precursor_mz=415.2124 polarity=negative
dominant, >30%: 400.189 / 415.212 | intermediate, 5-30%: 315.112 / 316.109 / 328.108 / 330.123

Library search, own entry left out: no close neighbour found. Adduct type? [M-H]-. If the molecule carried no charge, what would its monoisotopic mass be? 416.2212. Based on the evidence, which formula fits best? C25H28N4O2. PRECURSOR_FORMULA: C25H27N4O2-. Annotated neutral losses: CH3 (a methyl radical) to 400.189. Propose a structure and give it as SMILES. COc1ccc(NC(=O)c2ccc(-c3ccncc3)c(C)c2)cc1N1CCN(C)CC1. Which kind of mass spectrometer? Orbitrap ID-X. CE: merged NCE 20/30/60.
